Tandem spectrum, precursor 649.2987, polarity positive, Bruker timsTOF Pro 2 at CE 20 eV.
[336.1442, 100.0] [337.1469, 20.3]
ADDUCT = [2M+Na]+
FORMULA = C16H19N5O2
FRAGMENTS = 336.1442 C16H19N5NaO2+
